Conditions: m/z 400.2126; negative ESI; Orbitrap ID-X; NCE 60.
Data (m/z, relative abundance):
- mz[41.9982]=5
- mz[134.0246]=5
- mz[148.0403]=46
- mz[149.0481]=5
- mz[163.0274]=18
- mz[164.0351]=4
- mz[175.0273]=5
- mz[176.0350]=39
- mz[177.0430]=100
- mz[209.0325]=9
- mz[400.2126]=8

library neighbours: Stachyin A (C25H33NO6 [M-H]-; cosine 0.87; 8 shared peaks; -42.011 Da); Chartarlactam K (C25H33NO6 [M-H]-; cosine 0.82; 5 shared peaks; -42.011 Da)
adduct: [M-H]-
formula: C23H31NO5
diagnostic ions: 41.9982 = cyanate
class: Isoindolines
smiles: CC1CCC2C(C)(C)C(O)C(O)CC2(C)C12Cc1c(O)cc3c(c1O2)CNC3=O
name: Chartarlactam J
main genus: Stachybotrys
